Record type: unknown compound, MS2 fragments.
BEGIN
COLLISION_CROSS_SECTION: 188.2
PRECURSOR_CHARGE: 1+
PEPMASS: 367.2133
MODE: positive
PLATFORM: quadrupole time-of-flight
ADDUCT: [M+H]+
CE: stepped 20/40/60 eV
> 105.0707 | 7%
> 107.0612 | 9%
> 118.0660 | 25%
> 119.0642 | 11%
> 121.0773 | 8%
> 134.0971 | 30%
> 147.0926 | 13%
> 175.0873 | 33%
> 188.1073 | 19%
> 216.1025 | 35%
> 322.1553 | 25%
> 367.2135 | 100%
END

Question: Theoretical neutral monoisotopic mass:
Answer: 366.2056
Question: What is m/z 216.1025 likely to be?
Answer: C13H14NO2+
Question: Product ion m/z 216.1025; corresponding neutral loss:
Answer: C8H13N3
Question: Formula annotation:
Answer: C21H26N4O2
Question: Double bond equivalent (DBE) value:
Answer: 11
Question: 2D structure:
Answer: Cc1cc(CN(C)C)cc(NC(=O)C2CC(=O)N(C)C2c2cccnc2)c1
